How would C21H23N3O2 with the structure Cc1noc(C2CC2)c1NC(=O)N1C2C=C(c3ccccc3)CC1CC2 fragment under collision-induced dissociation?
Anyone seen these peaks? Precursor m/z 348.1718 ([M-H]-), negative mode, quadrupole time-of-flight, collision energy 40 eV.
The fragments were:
184.1136=100
224.0712=92
154.0662=62
225.0776=53
210.0561=34
136.0632=28
166.0628=28
239.0977=17
197.0841=17
122.0490=9
137.0736=8
149.0345=6
109.0287=2
Ion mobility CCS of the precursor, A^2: 199.2
